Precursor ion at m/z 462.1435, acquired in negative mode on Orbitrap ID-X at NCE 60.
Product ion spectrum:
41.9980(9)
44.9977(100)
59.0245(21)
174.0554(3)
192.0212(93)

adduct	[M+HCOO]-
precursor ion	C22H25ClN3O6-
formula	C21H24ClN3O4
smiles	COc1ccc(CCNC(=O)NC2CC(=O)N(c3ccc(Cl)cc3)C2)cc1OC
